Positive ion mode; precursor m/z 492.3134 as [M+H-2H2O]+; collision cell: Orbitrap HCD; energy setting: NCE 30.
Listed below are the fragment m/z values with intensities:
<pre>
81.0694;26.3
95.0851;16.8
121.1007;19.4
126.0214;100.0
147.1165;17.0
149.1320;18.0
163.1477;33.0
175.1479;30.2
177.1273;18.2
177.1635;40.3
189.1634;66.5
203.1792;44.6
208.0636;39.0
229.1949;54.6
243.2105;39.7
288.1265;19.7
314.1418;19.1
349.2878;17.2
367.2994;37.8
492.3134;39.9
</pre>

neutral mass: 527.3281
fragments: 367.2994 C26H39O+, 243.2105 C18H27+, 229.1949 C17H25+, 208.0636 C7H14NO4S+, 203.1792 C15H23+, 189.1634 C14H21+, 177.1635 C13H21+, 126.0214 C2H8NO3S+
formula: C28H49NO6S
rdbe: 5
groups: amide; alcohol; sulfonic acid; steroid-type tetracycle
smiles: CCC1C(O)C2C3CCC(C(C)CCC(=O)NCCS(=O)(=O)O)C3(C)CCC2C2(C)CCC(O)CC12
name: Tauro-Obeticholic acid
